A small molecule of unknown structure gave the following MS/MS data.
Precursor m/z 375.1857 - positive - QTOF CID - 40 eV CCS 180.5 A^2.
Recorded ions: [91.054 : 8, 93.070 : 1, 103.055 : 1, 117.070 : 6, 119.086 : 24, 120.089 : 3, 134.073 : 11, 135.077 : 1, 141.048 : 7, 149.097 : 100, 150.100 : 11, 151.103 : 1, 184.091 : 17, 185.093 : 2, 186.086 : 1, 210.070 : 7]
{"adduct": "[M+H]+", "precursor_ion": "C19H27N4O2S+", "fragments": "184.091 C8H14N3S+, 149.097 C10H13O+, 119.086 C9H11+", "formula": "C19H26N4O2S", "smiles": "COc1ccc(C)cc1C(C)NC(=O)N1CCN(c2nc(C)cs2)CC1", "name": "N-[1-(2-methoxy-5-methylphenyl)ethyl]-4-(4-methyl-1,3-thiazol-2-yl)piperazine-1-carboxamide"}
